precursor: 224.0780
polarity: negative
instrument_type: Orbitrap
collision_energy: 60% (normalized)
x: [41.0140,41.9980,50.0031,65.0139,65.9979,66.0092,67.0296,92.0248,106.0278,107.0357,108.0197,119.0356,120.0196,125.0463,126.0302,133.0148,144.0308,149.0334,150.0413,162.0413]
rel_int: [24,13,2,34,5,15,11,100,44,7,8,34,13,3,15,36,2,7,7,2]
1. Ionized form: [M-H]-
2. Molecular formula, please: C8H11N5O3
3. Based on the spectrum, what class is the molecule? Imidazopyrimidines / Purines and purine derivatives
4. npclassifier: Alkaloids; Pseudoalkaloids; pteridine alkaloids
5. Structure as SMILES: Nc1nc(=O)c2ncn(COCCO)c2[nH]1
6. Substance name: acyclovir
7. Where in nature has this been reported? Epicoccum nigrum
